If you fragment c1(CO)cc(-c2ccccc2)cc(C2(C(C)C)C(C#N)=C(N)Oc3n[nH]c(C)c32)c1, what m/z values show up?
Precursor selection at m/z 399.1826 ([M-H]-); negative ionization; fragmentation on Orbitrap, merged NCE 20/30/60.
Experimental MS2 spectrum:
399.181; 100% "C24H23N4O2-" / 355.118; 55% "C21H15N4O2-" / 312.113; 22% "C20H14N3O-" / 65.014; 15% "C3HN2-" / 356.126; 14% "C21H16N4O2-" / 298.097; 8% / 328.108; 5% "C20H14N3O2-" / 329.116; 4% "C20H15N3O2-" / 271.087; 3% "C18H11N2O-" / 341.103; 3% "C20H13N4O2-" / 285.102; 2% "C19H13N2O-" / 282.103; 2% "C19H12N3-".
